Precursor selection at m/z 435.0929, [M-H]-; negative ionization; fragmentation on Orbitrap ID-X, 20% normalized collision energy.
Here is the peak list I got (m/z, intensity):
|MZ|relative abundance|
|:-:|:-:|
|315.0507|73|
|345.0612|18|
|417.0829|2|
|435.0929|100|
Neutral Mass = 436.1006
Formula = C20H20O11
Fragments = 345.0612 C17H13O8-, 315.0507 C16H11O7-
Class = Organoheterocyclic compounds > Benzopyrans
Groups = phenol; alcohol; methoxy; benzene ring
Name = 7-O-Methylmangiferin
Smiles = COc1cc2c(=O)c3c(O)c(C4OC(CO)C(O)C(O)C4O)c(O)cc3oc2cc1O
